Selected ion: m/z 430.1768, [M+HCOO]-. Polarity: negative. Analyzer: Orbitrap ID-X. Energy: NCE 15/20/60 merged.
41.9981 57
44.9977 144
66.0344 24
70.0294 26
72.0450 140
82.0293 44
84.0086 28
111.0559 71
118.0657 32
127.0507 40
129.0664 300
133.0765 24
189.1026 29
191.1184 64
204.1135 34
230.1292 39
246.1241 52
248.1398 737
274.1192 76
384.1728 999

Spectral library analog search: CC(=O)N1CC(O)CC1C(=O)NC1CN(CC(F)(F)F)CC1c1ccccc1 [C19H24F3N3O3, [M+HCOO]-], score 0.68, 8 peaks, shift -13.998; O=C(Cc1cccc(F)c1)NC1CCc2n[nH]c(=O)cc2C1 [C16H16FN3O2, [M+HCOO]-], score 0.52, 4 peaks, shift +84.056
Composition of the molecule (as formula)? C21H24FN3O3
What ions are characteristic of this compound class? 41.9981 = cyanate
Q: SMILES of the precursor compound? CCc1cnccc1CNC(=O)C1CC(O)CN1C(=O)Cc1ccccc1F
